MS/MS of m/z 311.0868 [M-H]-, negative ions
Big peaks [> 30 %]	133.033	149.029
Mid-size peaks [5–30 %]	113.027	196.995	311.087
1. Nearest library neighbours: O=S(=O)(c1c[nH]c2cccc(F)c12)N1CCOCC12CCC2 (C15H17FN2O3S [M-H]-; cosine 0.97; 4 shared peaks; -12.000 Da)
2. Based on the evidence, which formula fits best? C14H17FN2O3S
3. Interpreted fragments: 196.995 C8H4FNO2S-; 149.029 C5H9O3S-; 133.033 C5H9O2S-
4. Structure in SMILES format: CC1COCCN(S(=O)(=O)c2c[nH]c3cccc(F)c23)C1
5. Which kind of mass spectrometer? Bruker timsTOF Pro 2
6. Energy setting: 40 eV
7. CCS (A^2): 163.7
